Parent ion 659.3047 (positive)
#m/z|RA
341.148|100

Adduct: [2M+Na]+
Formula: C17H22N2O4
Precursor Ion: C34H44N4NaO8+
Fragments: 341.148 C17H22N2NaO4+
Instrument: Bruker timsTOF Pro 2
Collision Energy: 60 eV
Ccs: 267.6
